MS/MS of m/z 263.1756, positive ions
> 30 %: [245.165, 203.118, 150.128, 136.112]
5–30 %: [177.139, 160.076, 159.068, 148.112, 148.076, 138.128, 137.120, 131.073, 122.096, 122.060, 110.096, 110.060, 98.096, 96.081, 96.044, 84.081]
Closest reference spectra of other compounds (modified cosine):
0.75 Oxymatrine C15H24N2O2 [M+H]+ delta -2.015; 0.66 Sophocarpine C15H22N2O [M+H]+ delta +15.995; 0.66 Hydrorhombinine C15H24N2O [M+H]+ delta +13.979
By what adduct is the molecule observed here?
[M+H]+
Which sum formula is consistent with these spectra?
C15H22N2O2
Assign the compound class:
Alkaloids and derivatives > Lupin alkaloids > Matrine alkaloids
Biosynthetic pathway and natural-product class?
Alkaloids / Lysine alkaloids / Quinolizidine alkaloids
So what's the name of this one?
Oxysophocarpine
Write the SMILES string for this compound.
O=C1C=CCC2C3CCC[N+]4([O-])CCCC(CN12)C34
Which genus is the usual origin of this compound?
Sophora
Instrument:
Orbitrap ID-X
Which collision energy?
60% (normalized)
